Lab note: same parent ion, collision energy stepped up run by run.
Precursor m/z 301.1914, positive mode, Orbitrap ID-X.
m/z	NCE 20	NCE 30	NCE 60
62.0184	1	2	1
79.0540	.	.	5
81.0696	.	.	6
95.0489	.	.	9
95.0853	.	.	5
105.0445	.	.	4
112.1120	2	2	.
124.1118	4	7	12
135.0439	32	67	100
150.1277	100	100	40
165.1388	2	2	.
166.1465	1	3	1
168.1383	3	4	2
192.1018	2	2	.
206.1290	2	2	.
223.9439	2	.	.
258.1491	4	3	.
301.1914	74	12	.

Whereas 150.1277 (C10H16N+) is the most intense fragment under gentle conditions, 135.0439 (C8H7O2+) prevails under harsh ones.
Adduct: [M+H]+
Fragments: 150.1277 C10H16N+; 135.0439 C8H7O2+; 124.1118 C8H14N+
Formula: C18H24N2O2
Smiles: COc1ccccc1C(=O)N1CC(N2CC3CCCC3C2)C1
